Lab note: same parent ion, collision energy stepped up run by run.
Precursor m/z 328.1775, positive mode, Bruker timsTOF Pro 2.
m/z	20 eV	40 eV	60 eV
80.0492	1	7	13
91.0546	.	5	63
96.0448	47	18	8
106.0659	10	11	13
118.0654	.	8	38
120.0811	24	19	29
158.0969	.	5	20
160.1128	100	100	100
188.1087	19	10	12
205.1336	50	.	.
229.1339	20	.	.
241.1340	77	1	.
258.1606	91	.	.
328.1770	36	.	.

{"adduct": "[M+H]+", "formula": "C17H21N5O2", "smiles": "C1(n2cc(CNC(C)=O)nn2)CCCN(c2ccc(C)cc2)C1=O"}
